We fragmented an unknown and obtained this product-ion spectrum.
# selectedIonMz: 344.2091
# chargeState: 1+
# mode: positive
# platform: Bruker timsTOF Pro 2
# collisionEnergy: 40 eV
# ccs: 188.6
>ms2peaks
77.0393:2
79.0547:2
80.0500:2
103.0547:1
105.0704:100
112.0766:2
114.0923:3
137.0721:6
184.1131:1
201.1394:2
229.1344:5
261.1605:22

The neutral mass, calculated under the [M+H]+ assumption, is 344.2091 - 1.0073 = 343.2018 Da.
10 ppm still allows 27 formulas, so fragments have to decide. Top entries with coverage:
C15H26FN5O3 -0.4 ppm, 100%
C18H25N5O2 +2.9 ppm, 100%
C18H33NOS2 +4.3 ppm, 90%
C13H26ClN9 +5.4 ppm, 94%
C13H23F2N9 -7.6 ppm, 92%
Tie-break: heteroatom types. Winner C18H25N5O2 (+2.9 ppm, RDBE 9); runner-up C15H26FN5O3 needs more element kinds.
With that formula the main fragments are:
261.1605 C15H21N2O2+, loss of C3H5N3
229.1344 C14H17N2O+, loss of C4H9N3O
137.0721 C7H9N2O+, loss of C11H17N3O
105.0704 C8H9+, loss of C10H17N5O2
Identification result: 2-[(2S,4R)-4-methoxy-2-(4-methyl-4H-1,2,4-triazol-3-yl)pyrrolidin-1-yl]-N-[(2-methylphenyl)methyl]acetamide (C18H25N5O2) with SMILES C1(c2nncn2C)CC(OC)CN1CC(=O)NCc1ccccc1C.
